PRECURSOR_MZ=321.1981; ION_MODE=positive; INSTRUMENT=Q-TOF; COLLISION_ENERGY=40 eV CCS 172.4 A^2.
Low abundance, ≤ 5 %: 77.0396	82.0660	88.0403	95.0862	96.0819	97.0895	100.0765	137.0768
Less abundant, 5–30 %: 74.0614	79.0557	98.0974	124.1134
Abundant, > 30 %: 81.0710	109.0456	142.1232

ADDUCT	[M+H]+
NEUTRAL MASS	320.1900
PRECURSOR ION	C18H26FN2O2+
FRAGMENTS	142.1232 C8H16NO+; 109.0456 C7H6F+; 98.0974 C6H12N+; 81.0710 C6H9+; 74.0614 C3H8NO+
DIAGNOSTIC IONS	109.0456 = fluorobenzyl
FORMULA	C18H25FN2O2
RDBE	7
GROUPS	urea, benzene ring, aryl fluoride
SMILES	CC(CNC(=O)N1CCOCC2(CCC2)C1)c1ccc(F)cc1
